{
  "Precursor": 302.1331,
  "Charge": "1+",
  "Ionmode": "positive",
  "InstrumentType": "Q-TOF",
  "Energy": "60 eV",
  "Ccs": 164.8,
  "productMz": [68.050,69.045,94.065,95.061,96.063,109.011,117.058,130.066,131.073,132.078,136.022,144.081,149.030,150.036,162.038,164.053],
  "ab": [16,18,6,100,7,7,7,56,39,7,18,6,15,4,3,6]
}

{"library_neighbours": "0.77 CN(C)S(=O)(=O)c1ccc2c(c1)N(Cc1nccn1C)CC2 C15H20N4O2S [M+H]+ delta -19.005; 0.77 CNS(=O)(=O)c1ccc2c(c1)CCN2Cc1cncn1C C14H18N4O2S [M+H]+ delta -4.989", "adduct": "[M+H]+", "neutral_mass": "301.1249", "formula": "C16H19N3OS", "rdbe": "9", "smiles": "CC1CCN(C(=O)C(C)n2cccn2)c2ccccc2S1"}
